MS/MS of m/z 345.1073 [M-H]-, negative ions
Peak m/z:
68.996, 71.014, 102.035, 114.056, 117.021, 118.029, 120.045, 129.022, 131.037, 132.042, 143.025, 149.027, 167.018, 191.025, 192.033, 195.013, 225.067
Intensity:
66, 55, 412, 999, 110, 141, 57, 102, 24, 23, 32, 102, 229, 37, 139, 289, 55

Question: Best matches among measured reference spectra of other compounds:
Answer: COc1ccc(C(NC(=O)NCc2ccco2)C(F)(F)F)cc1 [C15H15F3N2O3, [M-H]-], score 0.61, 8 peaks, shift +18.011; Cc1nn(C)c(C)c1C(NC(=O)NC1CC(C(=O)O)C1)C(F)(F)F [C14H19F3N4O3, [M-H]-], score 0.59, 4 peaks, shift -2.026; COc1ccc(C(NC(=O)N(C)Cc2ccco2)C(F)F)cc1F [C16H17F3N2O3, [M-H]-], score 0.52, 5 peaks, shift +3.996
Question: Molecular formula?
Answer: C15H17F3N2O4
Question: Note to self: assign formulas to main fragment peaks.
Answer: 114.056 C5H8NO2-; 71.014 C3H3O2-; 68.996 CF3-
Question: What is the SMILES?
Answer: COc1ccc(C(NC(=O)NC2CC(C(=O)O)C2)C(F)(F)F)cc1
Question: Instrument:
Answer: Bruker timsTOF Pro 2
Question: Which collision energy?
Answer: 60 eV
Question: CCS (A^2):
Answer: 176.9
